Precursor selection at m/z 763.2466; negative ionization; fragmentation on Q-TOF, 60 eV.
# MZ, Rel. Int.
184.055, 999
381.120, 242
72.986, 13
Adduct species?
[2M-H]-
Computed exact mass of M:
382.1275
Formula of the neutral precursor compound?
C17H20F2N4O2S
Molecular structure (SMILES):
CC(F)(F)c1cccc(CNC(=O)Nc2nnc(C3CCOCC3)s2)c1
